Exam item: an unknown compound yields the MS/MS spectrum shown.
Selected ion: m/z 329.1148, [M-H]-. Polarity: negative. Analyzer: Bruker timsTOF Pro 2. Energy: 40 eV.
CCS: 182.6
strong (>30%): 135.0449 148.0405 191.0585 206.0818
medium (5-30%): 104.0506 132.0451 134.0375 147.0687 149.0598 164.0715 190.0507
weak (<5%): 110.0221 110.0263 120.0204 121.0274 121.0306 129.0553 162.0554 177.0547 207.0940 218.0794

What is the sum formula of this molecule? C17H18N2O5
What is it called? methyl 4-({3-[(furan-2-yl)formamido]propanamido}methyl)benzoate
Deduced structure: COC(=O)c1ccc(CNC(=O)CCNC(=O)c2ccco2)cc1
